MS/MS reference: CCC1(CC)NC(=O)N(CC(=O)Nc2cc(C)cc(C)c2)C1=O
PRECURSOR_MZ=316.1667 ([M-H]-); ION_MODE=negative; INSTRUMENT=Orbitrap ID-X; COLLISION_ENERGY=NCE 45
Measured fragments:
big peaks:
41.9980 272.1021 177.1019 125.0346 155.0813 203.0810 120.0809
mid-size peaks:
287.1257 175.0863 169.0969 152.0705 112.0759 151.0136
small peaks:
126.0914 273.1589 54.0343 108.0082 151.0864 83.0243 138.0424
